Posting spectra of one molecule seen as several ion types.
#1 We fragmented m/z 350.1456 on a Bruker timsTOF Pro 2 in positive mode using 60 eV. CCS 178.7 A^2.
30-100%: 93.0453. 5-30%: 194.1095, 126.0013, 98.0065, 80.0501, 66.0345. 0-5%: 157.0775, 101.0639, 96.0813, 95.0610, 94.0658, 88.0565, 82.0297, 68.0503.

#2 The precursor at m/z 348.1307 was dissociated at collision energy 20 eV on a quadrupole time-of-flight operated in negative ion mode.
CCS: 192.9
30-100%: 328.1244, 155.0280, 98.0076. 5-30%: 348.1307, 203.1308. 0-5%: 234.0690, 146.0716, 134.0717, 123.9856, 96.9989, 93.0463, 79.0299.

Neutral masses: 349.1383 from 350.1456 as [M+H]+, 349.1380 from 348.1307 as [M-H]-.
Question: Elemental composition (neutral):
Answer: C16H20FN5OS
Question: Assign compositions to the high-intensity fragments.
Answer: from the [M-H]- precursor, 328.1244 C16H18N5OS-; 155.0280 C6H7N2OS-; 134.0717 C7H8N3-; 93.0463 C5H5N2-
Question: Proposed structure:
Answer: CN(CC1CC(F)CN1Cc1cncnc1)C(=O)Nc1ccsc1
